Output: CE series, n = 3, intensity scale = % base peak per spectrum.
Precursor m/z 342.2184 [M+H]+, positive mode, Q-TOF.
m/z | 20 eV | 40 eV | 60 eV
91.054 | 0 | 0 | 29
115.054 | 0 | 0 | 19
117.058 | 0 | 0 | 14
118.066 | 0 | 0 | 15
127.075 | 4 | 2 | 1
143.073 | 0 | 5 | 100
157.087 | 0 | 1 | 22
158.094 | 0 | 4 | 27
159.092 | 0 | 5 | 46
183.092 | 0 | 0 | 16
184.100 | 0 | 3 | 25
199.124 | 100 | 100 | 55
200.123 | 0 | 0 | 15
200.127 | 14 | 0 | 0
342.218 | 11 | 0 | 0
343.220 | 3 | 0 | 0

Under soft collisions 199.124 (C13H15N2+) leads; under hard collisions 143.073 (C10H9N+) leads.
Which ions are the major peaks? 199.124 C13H15N2+; 184.100 C12H12N2+; 183.092 C12H11N2+; 159.092 C10H11N2+; 157.087 C11H11N+; 143.073 C10H9N+; 118.066 C8H8N+; 117.058 C8H7N+
Write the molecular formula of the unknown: C20H27N3O2
What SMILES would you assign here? C(CC(=O)NC(C)c1ccc(-n2nc(C)cc2C)cc1)C1CCCO1
